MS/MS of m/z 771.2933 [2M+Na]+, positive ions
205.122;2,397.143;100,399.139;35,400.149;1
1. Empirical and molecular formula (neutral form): C19H23ClN4O2
2. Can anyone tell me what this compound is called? N-[(1R,2S)-2-(4-chlorophenyl)cyclopropyl]-2-methyl-2-(1-methyl-1H-pyrazol-4-yl)morpholine-4-carboxamide
3. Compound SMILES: Cn1cc(C2(C)CN(C(=O)NC3CC3c3ccc(Cl)cc3)CCO2)cn1
4. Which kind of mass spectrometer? Bruker timsTOF Pro 2
5. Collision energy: 60 eV
6. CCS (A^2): 260.0
